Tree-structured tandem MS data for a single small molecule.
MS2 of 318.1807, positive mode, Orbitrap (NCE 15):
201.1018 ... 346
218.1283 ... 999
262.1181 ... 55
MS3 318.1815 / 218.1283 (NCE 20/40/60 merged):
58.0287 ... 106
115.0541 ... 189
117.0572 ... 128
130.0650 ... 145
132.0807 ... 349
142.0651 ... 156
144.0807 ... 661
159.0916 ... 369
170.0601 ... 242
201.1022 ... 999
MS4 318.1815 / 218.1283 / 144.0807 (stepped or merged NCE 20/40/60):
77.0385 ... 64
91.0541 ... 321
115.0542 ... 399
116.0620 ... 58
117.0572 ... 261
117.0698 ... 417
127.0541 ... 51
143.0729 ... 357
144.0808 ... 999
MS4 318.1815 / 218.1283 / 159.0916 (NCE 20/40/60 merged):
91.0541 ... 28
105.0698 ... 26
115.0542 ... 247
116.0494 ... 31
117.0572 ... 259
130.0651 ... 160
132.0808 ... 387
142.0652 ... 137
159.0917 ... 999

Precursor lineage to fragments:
C17H24N3O3+, minus C5H8O2 gives C12H16N3O+, minus C2H6N2O gives C10H10N+
C17H24N3O3+, minus C5H8O2 gives C12H16N3O+, minus C2H5NO gives C10H11N2+
Q: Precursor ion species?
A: [M+H]+
Q: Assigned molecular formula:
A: C17H23N3O3
Q: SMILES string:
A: CNC(=O)C(Cc1c[nH]c2ccccc12)NC(=O)OC(C)(C)C
